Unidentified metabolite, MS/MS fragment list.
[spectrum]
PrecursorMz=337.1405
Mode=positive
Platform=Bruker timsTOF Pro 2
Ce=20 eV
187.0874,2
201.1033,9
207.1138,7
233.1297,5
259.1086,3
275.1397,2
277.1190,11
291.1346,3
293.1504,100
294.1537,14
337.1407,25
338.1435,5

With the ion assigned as [M+H]+, the free molecule has mass 337.1405 - 1.0073 = 336.1332.
With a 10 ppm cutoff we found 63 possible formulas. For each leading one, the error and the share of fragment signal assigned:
C15H26FO3PS +2.4 ppm, 74%
C16H20N2O6 +3.2 ppm, 80%
C14H22F2N2O3S +3.9 ppm, 79%
Result: C16H20N2O6 (+3.2 ppm, RDBE 8). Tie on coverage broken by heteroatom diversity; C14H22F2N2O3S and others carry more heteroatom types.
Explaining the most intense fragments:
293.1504 C15H21N2O4+, loss of carbon dioxide (CO2)
277.1190 C14H17N2O4+, loss of C2H4O2
259.1086 C14H15N2O3+, loss of C2H6O3
233.1297 C13H17N2O2+, loss of C3H4O4
207.1138 C11H15N2O2+, loss of C5H6O4
201.1033 C12H13N2O+, loss of C4H8O5
Best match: COCC(=O)N1CCc2c(NC(=O)C(C)(OC)C(=O)O)cccc21 [C16H20N2O6]
